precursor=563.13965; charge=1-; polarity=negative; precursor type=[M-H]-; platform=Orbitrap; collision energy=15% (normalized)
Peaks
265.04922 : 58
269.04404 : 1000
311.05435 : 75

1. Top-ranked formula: C26H28O14
2. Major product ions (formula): 311.05435 C17H11O6-; 269.04404 C15H9O5-; 265.04922 C16H9O4-
3. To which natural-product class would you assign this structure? Polyketides / Polycyclic aromatic polyketides / Anthraquinones and anthrones
4. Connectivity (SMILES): O=C1c2ccccc2C(=O)c2c1cc(OC1OC(COC3OCC(O)C(O)C3O)C(O)C(O)C1O)c(CO)c2O
5. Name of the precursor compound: Lucidin-3-O-primveroside
6. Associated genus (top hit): Rubia
